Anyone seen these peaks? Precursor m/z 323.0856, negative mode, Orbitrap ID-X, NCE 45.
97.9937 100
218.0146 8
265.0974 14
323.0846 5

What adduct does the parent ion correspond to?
[M-H]-
Candidate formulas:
C17H18ClFO3 (+0.1 ppm), C8H14F2N8O2S (+0.1 ppm), C18H16N2O2S (-1.1 ppm), C11H19ClFN4O2P (+3.3 ppm), C10H15ClF2N6O2 (+4.8 ppm); 37 CHNOPSFCl formulas within 5 ppm
Which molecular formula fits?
C18H16N2O2S
What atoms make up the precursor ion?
C18H15N2O2S-
Fragmentation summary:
218.0146 C10H6N2O2S-, 97.9937 C3H2N2S-
Unsaturation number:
12
Functional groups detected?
amide, benzene ring, thiazole
Tentative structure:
c1(C(=O)Nc2nccs2)ccc(OCCc2ccccc2)cc1
